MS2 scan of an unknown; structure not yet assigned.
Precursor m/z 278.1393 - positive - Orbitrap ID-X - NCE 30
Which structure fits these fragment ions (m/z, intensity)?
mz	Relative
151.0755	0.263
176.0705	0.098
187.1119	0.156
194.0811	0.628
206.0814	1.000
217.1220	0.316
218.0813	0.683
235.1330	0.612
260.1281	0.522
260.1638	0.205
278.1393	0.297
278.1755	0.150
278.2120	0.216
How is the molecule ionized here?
[M+H-H2O]+
If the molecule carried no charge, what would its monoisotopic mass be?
295.1420
Which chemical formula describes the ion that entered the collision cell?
C15H20NO4+
Assign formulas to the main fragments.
260.1281 C15H18NO3+, 235.1330 C14H19O3+, 218.0813 C12H12NO3+, 217.1220 C14H17O2+, 206.0814 C11H12NO3+, 194.0811 C10H12NO3+, 187.1119 C13H15O+, 151.0755 C9H11O2+
The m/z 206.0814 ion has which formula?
C11H12NO3+
What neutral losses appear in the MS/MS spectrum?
H2O (water) to 260.1281, CHNO (isocyanic acid) to 235.1330
Write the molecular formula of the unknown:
C15H21NO5
Rings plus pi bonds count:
6
Based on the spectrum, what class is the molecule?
Organoheterocyclic compounds > Isoindoles and derivatives > Isoindoles
What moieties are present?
lactam; alcohol; methoxy; benzene ring
Which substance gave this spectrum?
Arcopiniol C
Translate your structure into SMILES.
COc1c(C)c(OCC(O)C(C)(C)O)cc2c1CNC2=O
